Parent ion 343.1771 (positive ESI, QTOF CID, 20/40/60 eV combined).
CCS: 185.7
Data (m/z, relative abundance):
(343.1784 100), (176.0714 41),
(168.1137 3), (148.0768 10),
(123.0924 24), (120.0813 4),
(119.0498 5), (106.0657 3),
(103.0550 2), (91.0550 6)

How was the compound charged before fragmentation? [M+H]+
Anyone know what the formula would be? C18H22N4O3
What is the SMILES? Cc1nn(C)c(C)c1CC(=O)NC(C)c1ccc2c(c1)NC(=O)CO2
